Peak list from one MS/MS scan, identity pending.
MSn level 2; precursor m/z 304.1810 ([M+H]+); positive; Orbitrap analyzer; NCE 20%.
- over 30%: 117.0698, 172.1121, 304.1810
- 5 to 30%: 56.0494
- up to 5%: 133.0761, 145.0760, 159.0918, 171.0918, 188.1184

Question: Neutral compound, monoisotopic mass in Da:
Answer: 303.1735
Question: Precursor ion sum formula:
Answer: C20H22N3+
Question: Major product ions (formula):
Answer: 172.1121 C12H14N+; 117.0698 C9H9+; 56.0494 C3H6N+
Question: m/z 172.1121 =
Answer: C12H14N+
Question: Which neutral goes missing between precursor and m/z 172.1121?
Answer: C8H8N2
Question: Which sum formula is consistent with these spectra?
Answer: C20H21N3
Question: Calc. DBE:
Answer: 12
Question: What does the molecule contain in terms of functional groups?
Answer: tertiary amine, benzene ring, imidazole
Question: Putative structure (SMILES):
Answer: Cc1nc2ccccc2n1C1CN(C2Cc3ccccc3C2)C1
